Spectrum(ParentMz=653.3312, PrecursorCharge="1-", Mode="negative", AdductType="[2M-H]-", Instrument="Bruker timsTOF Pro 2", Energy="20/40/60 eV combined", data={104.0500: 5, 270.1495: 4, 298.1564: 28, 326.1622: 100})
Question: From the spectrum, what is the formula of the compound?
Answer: C17H21N5O2
Question: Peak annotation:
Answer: 326.1622 C17H20N5O2-, 104.0500 C7H6N-
Question: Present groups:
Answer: amide; benzene ring
Question: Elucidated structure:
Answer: O=C(CC1CCC2(CCC2)CO1)Nc1cccc(-c2nnn[nH]2)c1
